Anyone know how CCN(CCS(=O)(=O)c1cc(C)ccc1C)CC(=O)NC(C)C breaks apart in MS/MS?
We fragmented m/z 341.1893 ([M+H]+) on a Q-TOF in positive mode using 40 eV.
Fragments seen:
mz,intensity,formula
84.081,849,C5H10N+
100.076,52,C5H10NO+
105.070,302,C8H9+
119.086,79,
157.134,36,C8H17N2O+
169.033,97,C8H9O2S+
197.064,39,C10H13O2S+
254.121,999,C13H20NO2S+
Collision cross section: 184.0
